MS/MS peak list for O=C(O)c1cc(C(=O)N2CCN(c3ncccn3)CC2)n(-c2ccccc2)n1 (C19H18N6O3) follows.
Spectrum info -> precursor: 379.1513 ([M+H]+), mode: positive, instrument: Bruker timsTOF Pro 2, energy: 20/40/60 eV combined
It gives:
379.151	87	C19H19N6O3+
361.141	100	C19H17N6O2+
335.161	8	C18H19N6O+
215.046	90	C11H7N2O3+
197.035	27	C11H5N2O2+
191.093	5	C9H11N4O+
171.056	6	C10H7N2O+
169.040	4	C10H5N2O+
163.099	3	C8H11N4+
149.083	8	C7H9N4+
148.087	7	C8H10N3+
144.045	6
143.061	20	C9H7N2+
142.052	4	C9H6N2+
141.045	4	C9H5N2+
122.071	15	C6H8N3+
116.050	24
104.026	6	C5H2N3+
89.039	4
77.038	12	C6H5+
